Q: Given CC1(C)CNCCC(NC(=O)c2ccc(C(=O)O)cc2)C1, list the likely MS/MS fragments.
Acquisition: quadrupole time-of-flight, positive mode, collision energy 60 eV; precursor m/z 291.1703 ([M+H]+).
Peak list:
mz_values: [84.0814, 96.0813, 97.1019, 98.0975, 121.0294, 126.1286, 149.0245, 149.0357]
intensity_values: [22, 8, 14, 24, 21, 100, 31, 8]
ann: ["C5H10N+", "C6H10N+", "C7H13+", "C6H12N+", "C7H5O2+", "C8H16N+", "C8H5O3+", null]
